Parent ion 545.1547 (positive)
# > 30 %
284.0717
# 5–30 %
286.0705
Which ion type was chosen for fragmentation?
[2M+Na]+
Exact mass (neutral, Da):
261.0823
What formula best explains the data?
C14H15NO2S
Major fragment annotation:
284.0717 C14H15NNaO2S+
Instrument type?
Bruker timsTOF Pro 2
Which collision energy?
20 eV
Collision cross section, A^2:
213.3
